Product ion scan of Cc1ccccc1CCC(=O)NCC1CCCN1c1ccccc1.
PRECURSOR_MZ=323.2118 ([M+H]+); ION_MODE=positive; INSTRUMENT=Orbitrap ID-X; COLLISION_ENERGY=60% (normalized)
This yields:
{"peak_list": [[67.0539, 5], [79.0539, 2], [84.0805, 14], [91.0539, 8], [104.0492, 8], [105.0696, 26], [106.0648, 66], [118.0649, 4], [119.0853, 23], [130.0651, 2], [132.0806, 26], [146.0963, 2], [158.0963, 18], [160.1120, 100]]}
